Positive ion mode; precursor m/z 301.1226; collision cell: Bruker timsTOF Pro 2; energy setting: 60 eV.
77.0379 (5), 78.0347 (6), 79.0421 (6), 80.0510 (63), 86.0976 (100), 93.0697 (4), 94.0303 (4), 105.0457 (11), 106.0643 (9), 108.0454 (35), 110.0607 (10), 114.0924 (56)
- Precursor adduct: [M+H]+
- Molecular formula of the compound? C13H20N2O4S
- Precursor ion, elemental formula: C13H21N2O4S+
- Connectivity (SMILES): CCN(C(=O)c1cc(C2CC2)no1)C(C)CS(C)(=O)=O
